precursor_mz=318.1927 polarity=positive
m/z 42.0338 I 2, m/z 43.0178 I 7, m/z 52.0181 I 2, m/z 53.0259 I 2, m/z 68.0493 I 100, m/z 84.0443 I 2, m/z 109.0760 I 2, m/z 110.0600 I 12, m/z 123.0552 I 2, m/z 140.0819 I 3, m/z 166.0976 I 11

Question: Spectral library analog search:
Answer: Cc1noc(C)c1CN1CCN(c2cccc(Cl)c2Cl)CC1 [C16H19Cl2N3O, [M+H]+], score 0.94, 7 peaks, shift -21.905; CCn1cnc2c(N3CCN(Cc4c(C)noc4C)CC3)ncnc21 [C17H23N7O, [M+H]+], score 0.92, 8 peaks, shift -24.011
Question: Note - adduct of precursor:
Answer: [M+H]+
Question: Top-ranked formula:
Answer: C16H23N5O2
Question: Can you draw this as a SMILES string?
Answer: COc1cc(C)nc(N2CCN(Cc3c(C)noc3C)CC2)n1
Question: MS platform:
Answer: Orbitrap ID-X
Question: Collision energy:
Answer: NCE 60%
